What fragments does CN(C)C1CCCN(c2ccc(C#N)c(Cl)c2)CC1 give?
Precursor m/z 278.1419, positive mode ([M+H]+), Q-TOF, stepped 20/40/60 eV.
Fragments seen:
135.995 6
143.061 11
163.006 11
165.021 7
179.038 94
205.053 12
233.085 100
CCS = 170.0
